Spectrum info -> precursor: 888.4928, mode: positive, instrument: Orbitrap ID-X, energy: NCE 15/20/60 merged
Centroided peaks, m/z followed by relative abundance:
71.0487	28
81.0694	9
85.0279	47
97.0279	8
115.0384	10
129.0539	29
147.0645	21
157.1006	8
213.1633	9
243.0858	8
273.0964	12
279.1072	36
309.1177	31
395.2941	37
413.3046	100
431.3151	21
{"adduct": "[M+NH4]+", "formula": "C44H70O17", "smiles": "CC1CCC2(OC1)OC1CC3C4CC=C5CC(OC6OC(CO)C(OC7OC(CO)C(O)C7O)C(O)C6OC6OC(C)C(O)C(O)C6O)CCC5(C)C4CCC3(C)C1(O)C2C", "name": "PolyphyllinH"}
